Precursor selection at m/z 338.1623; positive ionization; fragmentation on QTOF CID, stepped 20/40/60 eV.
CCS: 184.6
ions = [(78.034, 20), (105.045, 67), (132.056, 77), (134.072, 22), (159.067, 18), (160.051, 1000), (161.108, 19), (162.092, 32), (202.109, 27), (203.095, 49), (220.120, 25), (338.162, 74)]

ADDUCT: [M+H]+
NEUTRAL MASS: 337.1539
FORMULA: C18H19N5O2
PRECURSOR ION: C18H20N5O2+
FRAGMENTS: 203.095 C10H11N4O+; 162.092 C10H12NO+; 160.051 C8H6N3O+; 132.056 C7H6N3+
SMILES: Cc1ccn2ncc(C(=O)NCCNC(=O)Cc3ccccc3)c2n1
